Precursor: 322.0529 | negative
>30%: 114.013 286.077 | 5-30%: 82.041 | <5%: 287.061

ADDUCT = [M+Cl]-
NEUTRAL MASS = 287.0841
CANDIDATE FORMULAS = C13H13N5OS (-2.0 ppm), C15H14ClN3O (+3.3 ppm), C10H14FN5O2S (-6.0 ppm), C13H18FNOS2 (+7.4 ppm), C11H18N3O2PS (-7.8 ppm); 34 CHNOPSFCl formulas within 10 ppm
FORMULA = C13H13N5OS
FRAGMENTS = 286.077 C13H12N5OS-; 114.013 C3H4N3S-; 82.041 C3H4N3-
NEUTRAL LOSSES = ClH (hydrogen chloride) to 286.077
RDBE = 10
SMILES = Cn1cnnc1SCCC(=O)Nc1ccc(C#N)cc1
NAME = N-(4-cyanophenyl)-3-[(4-methyl-4H-1,2,4-triazol-3-yl)sulfanyl]propanamide
INSTRUMENT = Bruker timsTOF Pro 2
COLLISION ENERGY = 20/40/60 eV combined
CCS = 239.5
